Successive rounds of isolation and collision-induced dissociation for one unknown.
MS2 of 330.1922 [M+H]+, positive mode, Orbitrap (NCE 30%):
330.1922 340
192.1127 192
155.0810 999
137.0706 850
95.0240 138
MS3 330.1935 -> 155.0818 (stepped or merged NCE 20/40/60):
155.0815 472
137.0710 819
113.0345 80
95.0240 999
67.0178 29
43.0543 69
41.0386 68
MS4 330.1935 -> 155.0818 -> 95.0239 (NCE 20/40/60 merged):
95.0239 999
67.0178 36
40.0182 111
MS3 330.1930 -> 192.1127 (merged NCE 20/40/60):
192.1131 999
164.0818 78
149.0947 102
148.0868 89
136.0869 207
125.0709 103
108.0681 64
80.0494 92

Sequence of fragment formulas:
C17H24N5O2+ -(C7H10N2O)-> C10H14N3O+
Formula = C17H23N5O2
Smiles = CC(C)n1ccc(C(=O)N(C)c2ccc(N3CCOCC3)nc2)n1
